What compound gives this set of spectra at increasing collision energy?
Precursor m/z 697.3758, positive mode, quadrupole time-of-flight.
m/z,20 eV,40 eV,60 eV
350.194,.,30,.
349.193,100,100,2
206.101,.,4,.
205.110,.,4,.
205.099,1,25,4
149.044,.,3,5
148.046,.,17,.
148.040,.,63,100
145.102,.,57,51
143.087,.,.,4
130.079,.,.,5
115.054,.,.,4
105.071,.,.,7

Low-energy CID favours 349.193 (C22H25N2O2+), whereas high-energy CID favours 148.040 (C8H6NO2+).
{"adduct": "[2M+H]+", "formula": "C22H24N2O2", "smiles": "Cc1ccccc1C1CC(N(C(=O)c2ccc(C(N)=O)cc2)C2CC2)C1"}
